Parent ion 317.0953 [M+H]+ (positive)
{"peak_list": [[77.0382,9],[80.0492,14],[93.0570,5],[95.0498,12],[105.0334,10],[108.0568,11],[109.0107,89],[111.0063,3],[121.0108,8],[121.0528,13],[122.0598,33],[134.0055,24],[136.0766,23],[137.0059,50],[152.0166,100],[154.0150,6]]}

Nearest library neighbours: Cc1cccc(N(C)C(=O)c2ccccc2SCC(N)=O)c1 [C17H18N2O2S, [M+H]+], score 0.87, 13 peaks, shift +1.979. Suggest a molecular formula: C16H16N2O3S. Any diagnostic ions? 105.0334 = benzoyl, 77.0382 = phenyl. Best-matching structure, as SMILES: COc1ccc(NC(=O)c2ccccc2SCC(N)=O)cc1. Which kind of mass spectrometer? Bruker timsTOF Pro 2. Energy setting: 60 eV. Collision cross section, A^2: 174.5.
